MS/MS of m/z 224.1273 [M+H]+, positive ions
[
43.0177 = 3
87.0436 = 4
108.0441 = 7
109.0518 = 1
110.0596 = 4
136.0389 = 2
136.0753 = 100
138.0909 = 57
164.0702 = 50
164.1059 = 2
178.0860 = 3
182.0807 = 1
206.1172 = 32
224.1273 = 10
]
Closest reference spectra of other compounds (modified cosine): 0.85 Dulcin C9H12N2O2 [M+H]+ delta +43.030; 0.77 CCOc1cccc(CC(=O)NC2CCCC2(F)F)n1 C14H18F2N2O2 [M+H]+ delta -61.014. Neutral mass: 223.1208. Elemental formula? C12H17NO3. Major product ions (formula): 206.1172 C12H16NO2+, 178.0860 C10H12NO2+, 164.0702 C9H10NO2+, 138.0909 C8H12NO+, 136.0753 C8H10NO+, 110.0596 C6H8NO+, 108.0441 C6H6NO+, 87.0436 C4H7O2+. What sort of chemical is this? Benzenoids > Benzene and substituted derivatives > Anilides. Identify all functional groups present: amide, alcohol, benzene ring. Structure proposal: O=C(CC(C)O)Nc1ccc(OCC)cc1. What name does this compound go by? Bucetin. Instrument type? Orbitrap ID-X. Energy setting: NCE 20.
